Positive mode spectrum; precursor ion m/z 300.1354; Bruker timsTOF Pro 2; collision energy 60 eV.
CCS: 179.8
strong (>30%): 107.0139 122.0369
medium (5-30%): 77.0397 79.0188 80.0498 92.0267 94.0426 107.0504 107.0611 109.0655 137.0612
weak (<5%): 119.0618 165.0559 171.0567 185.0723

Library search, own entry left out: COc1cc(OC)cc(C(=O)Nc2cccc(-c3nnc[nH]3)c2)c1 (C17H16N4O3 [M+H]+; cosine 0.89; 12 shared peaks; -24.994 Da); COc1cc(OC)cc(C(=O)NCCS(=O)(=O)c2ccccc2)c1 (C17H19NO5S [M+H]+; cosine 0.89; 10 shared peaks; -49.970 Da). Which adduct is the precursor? [M+H]+. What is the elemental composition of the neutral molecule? C16H17N3O3. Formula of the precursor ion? C16H18N3O3+. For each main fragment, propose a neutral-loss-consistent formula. 137.0612 C8H9O2+; 107.0611 C6H7N2+; 77.0397 C6H5+. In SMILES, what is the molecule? c1(OC)cc(OC)cc(C(=O)N2CCc3ncncc3C2)c1. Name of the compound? 6-(3,5-dimethoxybenzoyl)-5H,6H,7H,8H-pyrido[4,3-d]pyrimidine.
